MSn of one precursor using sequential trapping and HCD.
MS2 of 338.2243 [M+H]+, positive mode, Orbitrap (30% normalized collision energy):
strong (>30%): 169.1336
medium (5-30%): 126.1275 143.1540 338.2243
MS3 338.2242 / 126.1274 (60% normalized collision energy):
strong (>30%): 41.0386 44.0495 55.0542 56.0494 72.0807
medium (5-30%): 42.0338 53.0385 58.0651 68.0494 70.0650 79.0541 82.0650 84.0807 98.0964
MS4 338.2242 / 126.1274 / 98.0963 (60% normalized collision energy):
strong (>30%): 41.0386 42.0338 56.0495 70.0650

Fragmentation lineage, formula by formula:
C18H29FN3O2+, minus C10H13FN2O2 gives C8H16N+, minus C2H4 gives C6H12N+
FORMULA: C18H28FN3O2
SMILES: O=C(NCC(CO)c1ccc(F)cc1)NCC1CCCCN1CC
